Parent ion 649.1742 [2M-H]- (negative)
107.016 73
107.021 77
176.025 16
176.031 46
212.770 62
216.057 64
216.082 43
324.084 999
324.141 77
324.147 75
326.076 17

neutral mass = 325.0919
formula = C14H19N3O2S2
fragments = 107.016 C3H7O2S-
groups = sulfone; thioether; benzene ring
smiles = CC(C)S(=O)(=O)CCCSc1nnc(-c2ccccc2)[nH]1
instrument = Bruker timsTOF Pro 2
collision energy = 40 eV
